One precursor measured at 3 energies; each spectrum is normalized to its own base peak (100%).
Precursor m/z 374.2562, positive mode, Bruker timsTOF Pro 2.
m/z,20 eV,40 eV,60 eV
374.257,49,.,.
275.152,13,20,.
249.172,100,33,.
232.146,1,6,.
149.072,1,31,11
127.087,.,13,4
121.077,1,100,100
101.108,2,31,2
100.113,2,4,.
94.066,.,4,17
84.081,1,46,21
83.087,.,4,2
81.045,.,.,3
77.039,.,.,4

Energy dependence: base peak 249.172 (C13H21N4O+) at low CE -> 121.077 (C7H9N2+) at high CE.
Adduct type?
[M+H]+
Formula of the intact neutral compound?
C20H31N5O2
Candidate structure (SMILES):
O=C(NC1CCCCC1)NC1CCN(C(=O)C2CCc3[nH]ncc3C2)CC1
